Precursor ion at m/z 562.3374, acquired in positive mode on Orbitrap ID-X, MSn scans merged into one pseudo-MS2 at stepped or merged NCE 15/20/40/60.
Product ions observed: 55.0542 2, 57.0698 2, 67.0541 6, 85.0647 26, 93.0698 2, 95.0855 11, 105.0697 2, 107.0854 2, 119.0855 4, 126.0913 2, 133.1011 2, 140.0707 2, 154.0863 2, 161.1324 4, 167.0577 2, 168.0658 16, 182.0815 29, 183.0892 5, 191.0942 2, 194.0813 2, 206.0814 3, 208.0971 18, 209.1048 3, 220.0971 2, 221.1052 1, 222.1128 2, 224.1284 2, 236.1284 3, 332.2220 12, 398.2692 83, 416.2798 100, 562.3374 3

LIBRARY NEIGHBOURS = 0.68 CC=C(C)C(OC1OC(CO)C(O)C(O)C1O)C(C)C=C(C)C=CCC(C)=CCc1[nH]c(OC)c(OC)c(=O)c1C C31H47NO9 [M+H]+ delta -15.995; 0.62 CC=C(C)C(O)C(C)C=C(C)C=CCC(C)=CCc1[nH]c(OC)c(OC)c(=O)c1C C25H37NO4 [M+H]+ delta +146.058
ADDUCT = [M+H]+
FORMULA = C31H47NO8
PRECURSOR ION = C31H48NO8+
FRAGMENTS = 416.2798 C25H38NO4+; 398.2692 C25H36NO3+; 182.0815 C9H12NO3+
CLASS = Lipids and lipid-like molecules > Prenol lipids > Sesquiterpenoids
GROUPS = alcohol, methoxy, glycoside, pyridine
SMILES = CC=C(C)C(O)C(C)C=C(C)C=CCC(C)=CCc1nc(OC)c(OC)c(OC2OC(C)C(O)C(O)C2O)c1C
NAME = 3'-Deoxytalopiericidin A1
